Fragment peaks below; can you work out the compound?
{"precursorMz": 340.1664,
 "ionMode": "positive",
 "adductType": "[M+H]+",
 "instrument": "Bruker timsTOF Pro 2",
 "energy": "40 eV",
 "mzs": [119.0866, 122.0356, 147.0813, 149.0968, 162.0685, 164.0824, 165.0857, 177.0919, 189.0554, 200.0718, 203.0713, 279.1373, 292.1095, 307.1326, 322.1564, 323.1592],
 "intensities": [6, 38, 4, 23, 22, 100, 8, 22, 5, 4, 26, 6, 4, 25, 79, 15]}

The [M+H]+ assignment implies a neutral mass of 340.1664 - 1.0073 = 339.1591 Da.
Entry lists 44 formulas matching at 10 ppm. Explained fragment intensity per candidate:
C12H21N9OS +0.4 ppm, 93%
C16H22FN3O4 -0.9 ppm, 92%
C19H21N3O3 +2.5 ppm, 93%
C14H22ClN7O +5.0 ppm, 93%
C13H22N7O2P +5.5 ppm, 94%
Rather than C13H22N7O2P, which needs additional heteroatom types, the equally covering C19H21N3O3 is selected (+2.5 ppm, RDBE 11).
Reading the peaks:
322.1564 C19H20N3O2+, loss of water (H2O)
307.1326 C18H17N3O2+, loss of CH5O
203.0713 C12H11O3+, loss of C7H11N3
164.0824 C8H10N3O+, loss of C11H12O2
162.0685 C8H8N3O+, loss of C11H14O2
149.0968 C10H13O+, loss of C9H9N3O2
122.0356 C5H4N3O+, loss of C14H18O2
Fragment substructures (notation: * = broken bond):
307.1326 *c1cc(C)cc2c(C)c(C(=O)Nc3cc4n(n3)CCCC4)oc12
203.0713 *C(=O)c1oc2c(OC)cc(C)cc2c1C
164.0824 *C(=O)Nc1cc2n(n1)CCCC2
162.0685 *C(=O)Nc1cc2n(n1)CCCC2
Verdict: COc1cc(C)cc2c(C)c(C(=O)Nc3cc4n(n3)CCCC4)oc12 (formula C19H21N3O3).
